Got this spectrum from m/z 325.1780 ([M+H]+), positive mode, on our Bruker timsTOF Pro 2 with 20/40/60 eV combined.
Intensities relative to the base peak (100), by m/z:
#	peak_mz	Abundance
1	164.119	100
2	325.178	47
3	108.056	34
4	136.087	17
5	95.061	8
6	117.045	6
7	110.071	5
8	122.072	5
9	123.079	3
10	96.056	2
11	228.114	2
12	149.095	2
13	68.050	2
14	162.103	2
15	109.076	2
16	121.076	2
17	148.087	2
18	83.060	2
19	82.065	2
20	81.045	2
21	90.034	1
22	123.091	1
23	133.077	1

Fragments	164.119 C9H14N3+, 136.087 C7H10N3+, 117.045 C7H5N2+, 108.056 C5H6N3+, 95.061 C5H7N2+
Formula	C17H20N6O
Groups	amide, aniline nitrogen, nitrile, pyridine, piperidine, pyrazole
Smiles	Cc1nc(C(=O)NC2CCCN(c3cnn(C)c3)C2)ccc1C#N
